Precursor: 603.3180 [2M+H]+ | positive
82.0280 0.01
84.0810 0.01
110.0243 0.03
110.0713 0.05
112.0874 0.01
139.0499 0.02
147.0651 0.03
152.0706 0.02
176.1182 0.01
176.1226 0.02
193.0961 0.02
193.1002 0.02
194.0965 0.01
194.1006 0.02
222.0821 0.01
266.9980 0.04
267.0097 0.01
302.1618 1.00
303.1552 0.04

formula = C15H19N5O2
fragments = 302.1618 C15H20N5O2+, 110.0713 C5H8N3+
smiles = Cc1ccc(NC2CCN(C(=O)c3cc(C)no3)CC2)nn1
instrument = Bruker timsTOF Pro 2
collision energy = stepped 20/40/60 eV
ccs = 231.1
